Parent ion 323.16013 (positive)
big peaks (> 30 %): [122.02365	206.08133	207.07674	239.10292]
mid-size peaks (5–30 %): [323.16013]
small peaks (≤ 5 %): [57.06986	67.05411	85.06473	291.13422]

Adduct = [M+H]+
Neutral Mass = 322.1529
Formula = C16H22N2O5
Smiles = COC(=O)CCCNC(=O)c1ccnc(OC2CCOCC2)c1
Instrument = Orbitrap ID-X
Collision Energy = NCE 20
